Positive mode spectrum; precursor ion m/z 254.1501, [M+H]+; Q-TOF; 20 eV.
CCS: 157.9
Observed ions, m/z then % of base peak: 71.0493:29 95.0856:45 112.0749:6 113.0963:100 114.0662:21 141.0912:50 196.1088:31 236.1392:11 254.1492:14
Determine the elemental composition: C12H19N3O3
Tentative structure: C(C)C1OCCCC1C(=O)NCc1nc(C)no1
